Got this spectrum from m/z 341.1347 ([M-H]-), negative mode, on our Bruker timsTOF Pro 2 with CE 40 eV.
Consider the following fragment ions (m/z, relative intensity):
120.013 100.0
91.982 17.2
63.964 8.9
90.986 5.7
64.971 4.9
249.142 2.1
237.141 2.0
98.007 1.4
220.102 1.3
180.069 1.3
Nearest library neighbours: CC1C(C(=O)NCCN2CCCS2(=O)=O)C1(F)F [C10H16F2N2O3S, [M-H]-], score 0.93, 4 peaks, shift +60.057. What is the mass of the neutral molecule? 342.1413. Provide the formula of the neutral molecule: C16H23FN2O3S. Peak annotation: 120.013 C3H6NO2S-; 91.982 CH2NO2S-; 63.964 O2S-. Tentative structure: CC(C)(C)C(NC(=O)CN1CCCS1(=O)=O)c1ccc(F)cc1. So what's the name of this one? 2-(1,1-dioxo-1lambda6,2-thiazolidin-2-yl)-N-[1-(4-fluorophenyl)-2,2-dimethylpropyl]acetamide.
